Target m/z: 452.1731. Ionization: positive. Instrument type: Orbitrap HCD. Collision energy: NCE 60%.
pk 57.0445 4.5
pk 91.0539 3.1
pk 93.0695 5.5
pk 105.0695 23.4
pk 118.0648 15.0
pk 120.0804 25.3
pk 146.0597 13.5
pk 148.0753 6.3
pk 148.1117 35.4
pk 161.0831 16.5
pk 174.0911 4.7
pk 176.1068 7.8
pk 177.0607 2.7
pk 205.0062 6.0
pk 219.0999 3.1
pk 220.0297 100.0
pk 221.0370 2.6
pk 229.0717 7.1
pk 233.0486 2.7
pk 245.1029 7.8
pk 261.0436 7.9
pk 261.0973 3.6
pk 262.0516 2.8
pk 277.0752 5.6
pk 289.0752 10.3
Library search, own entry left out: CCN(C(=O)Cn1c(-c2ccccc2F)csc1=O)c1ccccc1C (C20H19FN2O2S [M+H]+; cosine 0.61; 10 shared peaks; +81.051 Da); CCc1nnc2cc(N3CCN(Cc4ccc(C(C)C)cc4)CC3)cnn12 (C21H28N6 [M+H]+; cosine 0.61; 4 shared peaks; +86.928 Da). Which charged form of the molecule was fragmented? [M+H]+. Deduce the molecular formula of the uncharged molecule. C23H25N5O3S. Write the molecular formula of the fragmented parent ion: C23H26N5O3S+. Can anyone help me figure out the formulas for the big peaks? 148.1117 C10H14N+, 120.0804 C8H10N+, 105.0695 C8H9+. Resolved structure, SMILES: CCN(C(=O)CSc1nc2cc(OC)c(OC)cc2c2nc(C)nn12)c1cccc(C)c1.
